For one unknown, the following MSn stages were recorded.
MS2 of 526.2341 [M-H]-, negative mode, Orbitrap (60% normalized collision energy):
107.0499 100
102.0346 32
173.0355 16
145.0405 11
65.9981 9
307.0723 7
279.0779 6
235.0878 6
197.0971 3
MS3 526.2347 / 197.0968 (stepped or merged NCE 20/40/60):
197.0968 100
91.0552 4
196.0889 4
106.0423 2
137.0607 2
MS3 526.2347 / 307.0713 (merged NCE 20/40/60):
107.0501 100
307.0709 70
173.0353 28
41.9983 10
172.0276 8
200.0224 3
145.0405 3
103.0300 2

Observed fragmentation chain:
C31H32N3O5-, minus C17H19N3O4 gives C14H13O-
C31H32N3O5-, minus C14H21NO gives C17H11N2O4-
FORMULA: C31H33N3O5
SMILES: C1(=O)C(=O)C(=C(O)c2ccc(OCc3ccccc3)c(C)c2)C(c2ccncc2)N1CCCN1CCOCC1
